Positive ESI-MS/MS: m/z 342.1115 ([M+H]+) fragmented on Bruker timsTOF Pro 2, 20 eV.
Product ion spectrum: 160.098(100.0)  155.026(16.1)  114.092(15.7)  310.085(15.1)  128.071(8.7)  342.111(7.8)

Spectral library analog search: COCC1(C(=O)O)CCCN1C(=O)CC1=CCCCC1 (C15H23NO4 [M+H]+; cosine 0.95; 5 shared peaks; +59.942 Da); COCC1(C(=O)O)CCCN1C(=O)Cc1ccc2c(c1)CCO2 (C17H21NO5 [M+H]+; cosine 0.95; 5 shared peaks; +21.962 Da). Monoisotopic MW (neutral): 341.1030. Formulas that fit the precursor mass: C13H21ClFNO6 (+0.2 ppm), C16H20ClNO5 (+3.6 ppm), C12H24NO6PS (-5.8 ppm); 76 CHNOPSFCl formulas within 10 ppm. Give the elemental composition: C16H20ClNO5. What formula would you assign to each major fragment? 310.085 C15H17ClNO4+; 160.098 C7H14NO3+; 155.026 C8H8ClO+; 128.071 C6H10NO2+; 114.092 C6H12NO+. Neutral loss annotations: CH4O (methanol) to 310.085. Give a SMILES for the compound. COCC1(C(=O)O)CCCN1C(=O)Cc1c(Cl)cccc1OC. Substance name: 1-[2-(2-chloro-6-methoxyphenyl)acetyl]-2-(methoxymethyl)pyrrolidine-2-carboxylic acid.
